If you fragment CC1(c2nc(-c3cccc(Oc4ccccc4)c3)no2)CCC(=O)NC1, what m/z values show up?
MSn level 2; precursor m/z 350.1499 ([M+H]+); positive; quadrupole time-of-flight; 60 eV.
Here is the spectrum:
tall (over 30%): 84.0812 [C5H10N+]	141.0700 [C11H9+]	112.0756 [C6H10NO+]	115.0543	196.0765 [C13H10NO+]	98.0601 [C5H8NO+] | medium (5 to 30%): 69.0700 [C5H9+]	94.0656 [C6H8N+]	70.0652 [C4H8N+]	67.0539 [C5H7+]	95.0490 [C6H7O+]	69.0336 [C4H5O+]	70.0294 [C3H4NO+]	82.0655 [C5H8N+]	68.0505 [C4H6N+]	83.0487 [C5H7O+] | short (up to 5%): 169.0658 [C12H9O+]	151.0526	103.0419	105.0443 [C6H5N2+]
CCS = 179.8
